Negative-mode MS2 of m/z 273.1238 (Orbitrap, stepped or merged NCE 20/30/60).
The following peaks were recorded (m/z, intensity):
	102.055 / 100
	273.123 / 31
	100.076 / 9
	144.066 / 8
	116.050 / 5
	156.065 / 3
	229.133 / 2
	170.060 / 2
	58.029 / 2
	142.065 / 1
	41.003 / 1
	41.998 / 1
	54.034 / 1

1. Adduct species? [M-H]-
2. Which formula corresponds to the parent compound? C15H18N2O3
3. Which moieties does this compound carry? carboxylic acid; amide; benzene ring; indole
4. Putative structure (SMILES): CCC(NC(=O)CCc1c[nH]c2ccccc12)C(=O)O
5. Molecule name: 2-{[3-(1H-indol-3-yl)propanoyl]amino}butanoic acid
